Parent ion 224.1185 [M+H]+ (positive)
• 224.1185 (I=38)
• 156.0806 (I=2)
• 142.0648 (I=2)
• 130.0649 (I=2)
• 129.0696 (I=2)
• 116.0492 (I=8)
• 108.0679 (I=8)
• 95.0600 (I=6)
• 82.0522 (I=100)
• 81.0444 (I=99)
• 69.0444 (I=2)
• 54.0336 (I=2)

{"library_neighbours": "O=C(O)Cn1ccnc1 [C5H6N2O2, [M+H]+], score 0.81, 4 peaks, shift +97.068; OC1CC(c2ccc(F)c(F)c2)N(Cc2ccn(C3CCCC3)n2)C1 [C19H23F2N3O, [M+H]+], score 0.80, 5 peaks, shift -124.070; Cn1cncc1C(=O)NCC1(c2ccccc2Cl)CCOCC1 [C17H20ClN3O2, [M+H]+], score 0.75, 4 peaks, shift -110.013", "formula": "C14H13N3", "class": "Organoheterocyclic compounds / Imidazopyridines", "smiles": "N#Cc1ccc(C2CCCc3cncn32)cc1", "name": "Fadrozole", "instrument": "Orbitrap ID-X", "collision_energy": "45% (normalized)"}
